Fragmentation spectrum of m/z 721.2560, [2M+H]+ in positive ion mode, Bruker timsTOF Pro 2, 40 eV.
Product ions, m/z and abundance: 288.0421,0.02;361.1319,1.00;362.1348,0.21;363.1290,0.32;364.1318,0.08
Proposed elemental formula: C19H21ClN2O3
Parent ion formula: C38H43Cl2N4O6+
What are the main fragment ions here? 361.1319 C19H22ClN2O3+
Inferred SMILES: CCN(CC)C(=O)c1ccc(NC(=O)c2ccc(OC)cc2)cc1Cl
